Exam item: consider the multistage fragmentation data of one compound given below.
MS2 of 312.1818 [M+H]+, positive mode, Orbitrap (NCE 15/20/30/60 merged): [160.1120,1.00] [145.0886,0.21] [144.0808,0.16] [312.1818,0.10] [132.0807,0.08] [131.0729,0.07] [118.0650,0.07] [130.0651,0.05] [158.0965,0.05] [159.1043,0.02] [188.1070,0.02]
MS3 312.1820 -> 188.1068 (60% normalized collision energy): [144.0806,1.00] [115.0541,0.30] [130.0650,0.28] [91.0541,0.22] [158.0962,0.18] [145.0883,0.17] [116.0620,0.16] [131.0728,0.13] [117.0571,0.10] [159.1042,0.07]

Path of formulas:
C17H22N5O+ -(C5H8N4)-> C12H14NO+
Formula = C17H21N5O
Smiles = CN(C)c1ccc(C2(C(=O)N3CC(n4cncn4)C3)CC2)cc1
